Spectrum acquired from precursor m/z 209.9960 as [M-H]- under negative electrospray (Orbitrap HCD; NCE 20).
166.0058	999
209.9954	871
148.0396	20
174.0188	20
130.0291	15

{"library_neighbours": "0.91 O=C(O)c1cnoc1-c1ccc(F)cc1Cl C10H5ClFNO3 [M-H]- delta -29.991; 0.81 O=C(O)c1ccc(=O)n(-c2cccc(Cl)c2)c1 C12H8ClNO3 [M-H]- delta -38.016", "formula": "C9H6ClNO3", "precursor_ion": "C9H5ClNO3-", "name": "6-Chloro-2-oxoindoline-5-carboxylic acid", "smiles": "O=C1Cc2cc(C(=O)O)c(Cl)cc2N1"}
